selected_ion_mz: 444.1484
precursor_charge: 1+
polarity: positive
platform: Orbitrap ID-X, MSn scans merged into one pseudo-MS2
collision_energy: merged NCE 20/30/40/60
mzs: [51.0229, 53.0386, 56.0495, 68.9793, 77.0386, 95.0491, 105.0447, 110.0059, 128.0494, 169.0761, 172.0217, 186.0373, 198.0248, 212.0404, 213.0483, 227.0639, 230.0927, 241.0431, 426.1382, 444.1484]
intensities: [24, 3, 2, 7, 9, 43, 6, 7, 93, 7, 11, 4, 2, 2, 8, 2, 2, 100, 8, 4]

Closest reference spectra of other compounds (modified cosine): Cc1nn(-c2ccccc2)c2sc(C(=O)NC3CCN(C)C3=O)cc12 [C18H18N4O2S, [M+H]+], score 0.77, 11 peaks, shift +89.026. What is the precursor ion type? [M+H]+. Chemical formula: C24H21N5O2S. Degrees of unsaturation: 17. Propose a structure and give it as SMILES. Cc1nn(-c2ccccc2)c2sc(C(=O)Nc3c(C)n(C)n(-c4ccccc4)c3=O)cc12.
